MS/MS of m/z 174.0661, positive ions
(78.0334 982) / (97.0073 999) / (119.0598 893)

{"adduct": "[M+H-H2O]+", "formula": "C9H9N3O2", "rdbe": "7", "smiles": "Cn1cc(-c2c[nH]cc2C(=O)O)cn1", "instrument": "Orbitrap ID-X", "collision_energy": "NCE 60%"}
